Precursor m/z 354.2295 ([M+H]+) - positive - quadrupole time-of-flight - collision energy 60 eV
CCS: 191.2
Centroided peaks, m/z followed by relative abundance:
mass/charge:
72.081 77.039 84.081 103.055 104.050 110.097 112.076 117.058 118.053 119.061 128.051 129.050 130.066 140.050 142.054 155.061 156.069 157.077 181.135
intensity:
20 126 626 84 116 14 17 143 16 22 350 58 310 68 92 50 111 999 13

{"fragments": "157.077 C10H9N2+, 128.051 C9H6N+, 84.081 C5H10N+", "diagnostic_ions": "77.039 = phenyl", "formula": "C20H27N5O", "rdbe": "10", "smiles": "O=C(NCc1cnn(-c2ccccc2)c1)N1CCCC1CN1CCCC1"}
